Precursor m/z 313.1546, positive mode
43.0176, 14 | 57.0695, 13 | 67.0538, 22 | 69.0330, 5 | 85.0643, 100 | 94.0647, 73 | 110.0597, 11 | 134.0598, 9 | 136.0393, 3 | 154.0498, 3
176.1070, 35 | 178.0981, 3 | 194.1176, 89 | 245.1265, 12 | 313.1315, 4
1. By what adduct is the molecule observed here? [M+H]+
2. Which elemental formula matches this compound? C18H20N2O3
3. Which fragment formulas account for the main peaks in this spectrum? 194.1176 C11H16NO2+, 176.1070 C11H14NO+, 110.0597 C6H8NO+, 94.0647 C6H8N+, 85.0643 C5H9O+, 67.0538 C5H7+, 57.0695 C4H9+, 43.0176 C2H3O+
4. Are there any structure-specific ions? 57.0695 = butyl cation
5. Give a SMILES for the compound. O=C(Nc1ccccc1)Nc1ccccc1OCC1CCCO1
6. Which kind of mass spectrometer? Orbitrap ID-X
7. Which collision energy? 30% (normalized)
